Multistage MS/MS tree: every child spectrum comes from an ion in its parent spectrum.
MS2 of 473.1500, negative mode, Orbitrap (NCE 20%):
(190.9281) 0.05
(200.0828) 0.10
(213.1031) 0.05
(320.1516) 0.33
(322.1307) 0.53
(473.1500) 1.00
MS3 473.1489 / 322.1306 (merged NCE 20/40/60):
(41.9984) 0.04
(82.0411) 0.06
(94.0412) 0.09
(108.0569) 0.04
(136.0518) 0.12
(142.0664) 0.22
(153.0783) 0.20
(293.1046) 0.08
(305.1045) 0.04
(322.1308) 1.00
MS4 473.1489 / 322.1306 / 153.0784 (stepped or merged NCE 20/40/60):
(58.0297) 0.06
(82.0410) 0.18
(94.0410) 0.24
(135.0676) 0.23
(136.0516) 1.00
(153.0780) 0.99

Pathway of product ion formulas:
C25H22ClN6O2-, minus C8H6ClN gives C17H16N5O2-
What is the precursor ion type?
[M-H]-
Deduce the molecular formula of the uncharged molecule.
C25H23ClN6O2
Can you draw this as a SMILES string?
O=C(CCCc1nnc2c(=O)n(-c3ccc(Cl)cc3)ccn12)NCCc1c[nH]c2ccccc12
Exam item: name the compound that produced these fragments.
4-[7-(4-CHLOROPHENYL)-8-OXO-7H,8H-[1,2,4]TRIAZOLO[4,3-A]PYRAZIN-3-YL]-N-[2-(1H-INDOL-3-YL)ETHYL]BUTANAMIDE
